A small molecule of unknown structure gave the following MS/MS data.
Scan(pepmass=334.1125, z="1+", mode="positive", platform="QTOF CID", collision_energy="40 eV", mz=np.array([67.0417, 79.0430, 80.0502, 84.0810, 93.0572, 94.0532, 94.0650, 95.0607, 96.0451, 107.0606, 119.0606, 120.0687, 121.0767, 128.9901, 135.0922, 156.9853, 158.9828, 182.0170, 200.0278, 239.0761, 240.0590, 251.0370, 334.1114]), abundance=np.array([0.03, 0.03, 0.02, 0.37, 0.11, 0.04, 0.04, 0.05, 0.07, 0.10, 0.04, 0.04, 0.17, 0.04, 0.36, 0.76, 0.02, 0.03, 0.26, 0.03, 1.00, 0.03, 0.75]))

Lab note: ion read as [M+H]+, so M = 334.1125 - 1.0073 = 333.1052 Da.
Within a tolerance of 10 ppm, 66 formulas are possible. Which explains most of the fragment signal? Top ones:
C13H18F2N3O3P -0.5 ppm, 99%
C12H14F3N5O3 +1.0 ppm, 99%
C17H17ClFN3O +2.4 ppm, 99%
Spectrum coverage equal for C17H17ClFN3O and C12H14F3N5O3. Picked C17H17ClFN3O, +2.4 ppm, RDBE 10.
Can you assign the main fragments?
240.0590 C12H12ClFNO+, loss of C5H6N2
200.0278 C9H8ClFNO+, loss of C8H10N2
156.9853 C7H3ClFO+, loss of C10H15N3
135.0922 C8H11N2+, loss of C9H7ClFNO
107.0606 C6H7N2+, loss of C11H11ClFNO
93.0572 C6H7N+, loss of C11H11ClFN2O
84.0810 C5H10N+, loss of C12H8ClFN2O
Substructures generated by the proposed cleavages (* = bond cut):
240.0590 *CCN(C(=O)c1cc(F)cc(Cl)c1)C(C)C*
156.9853 *C(=O)c1cc(F)cc(Cl)c1
It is 1-(3-chloro-5-fluorobenzoyl)-2-methyl-4-(pyridin-4-yl)piperazine, C17H17ClFN3O; SMILES string C1CN(c2ccncc2)CC(C)N1C(=O)c1cc(F)cc(Cl)c1.
Mirror-image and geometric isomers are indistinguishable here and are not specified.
